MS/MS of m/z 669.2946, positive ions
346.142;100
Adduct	[2M+Na]+
Formula	C20H21NO3
Rdbe	11
Instrument	Bruker timsTOF Pro 2
Collision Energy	40 eV
Ccs	249.2
